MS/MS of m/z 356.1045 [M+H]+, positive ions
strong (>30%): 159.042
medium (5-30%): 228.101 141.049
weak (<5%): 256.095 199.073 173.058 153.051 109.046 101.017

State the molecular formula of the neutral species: C16H16F3N3OS. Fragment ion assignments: 256.095 C13H13F3NO+, 228.101 C12H13F3N+, 159.042 C8H6F3+, 101.017 C3H5N2S+. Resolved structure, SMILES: C(c1ccc(C(F)(F)F)cc1)N(CC(=O)Nc1nccs1)C1CC1. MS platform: Bruker timsTOF Pro 2. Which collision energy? 40 eV. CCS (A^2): 175.3.
